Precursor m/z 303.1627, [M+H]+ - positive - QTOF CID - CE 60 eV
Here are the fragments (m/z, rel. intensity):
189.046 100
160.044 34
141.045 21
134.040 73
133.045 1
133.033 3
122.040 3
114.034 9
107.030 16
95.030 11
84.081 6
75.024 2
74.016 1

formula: C16H19FN4O
smiles: CN(C(=O)c1ccn(-c2ccccc2F)n1)C1CCNCC1
